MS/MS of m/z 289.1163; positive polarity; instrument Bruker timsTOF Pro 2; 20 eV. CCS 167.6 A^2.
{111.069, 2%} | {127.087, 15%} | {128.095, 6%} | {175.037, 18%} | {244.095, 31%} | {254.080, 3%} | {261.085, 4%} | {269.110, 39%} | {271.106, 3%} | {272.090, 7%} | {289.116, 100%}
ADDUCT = [M+H]+
NEUTRAL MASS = 288.1086
FORMULA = C13H15F3N2O2
FRAGMENTS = 269.110 C13H15F2N2O2+, 244.095 C12H13F3NO+, 175.037 C8H6F3O+
SMILES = C1CC(N)CN1C(=O)COc1ccc(C(F)(F)F)cc1
